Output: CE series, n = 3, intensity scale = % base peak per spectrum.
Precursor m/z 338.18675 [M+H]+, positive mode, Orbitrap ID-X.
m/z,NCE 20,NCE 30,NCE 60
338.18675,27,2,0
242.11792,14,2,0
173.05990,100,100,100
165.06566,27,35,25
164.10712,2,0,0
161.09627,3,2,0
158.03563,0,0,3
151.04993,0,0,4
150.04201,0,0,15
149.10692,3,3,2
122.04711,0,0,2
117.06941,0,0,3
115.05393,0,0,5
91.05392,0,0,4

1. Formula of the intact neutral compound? C20H23N3O2
2. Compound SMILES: CCc1ccc2occ(C(=O)N3CCCC3c3cn(C)nc3C)c2c1
